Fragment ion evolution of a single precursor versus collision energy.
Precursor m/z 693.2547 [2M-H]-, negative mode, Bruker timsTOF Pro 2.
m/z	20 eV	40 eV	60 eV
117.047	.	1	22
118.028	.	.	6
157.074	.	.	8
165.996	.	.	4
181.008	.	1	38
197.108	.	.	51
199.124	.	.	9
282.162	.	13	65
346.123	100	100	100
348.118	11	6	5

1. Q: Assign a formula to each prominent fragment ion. 181.008 C7H5N2O2S-
2. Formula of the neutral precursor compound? C17H21N3O3S
3. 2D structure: C=CCNC(=O)C1(NS(=O)(=O)c2ccc(C#N)cc2)CCCCC1
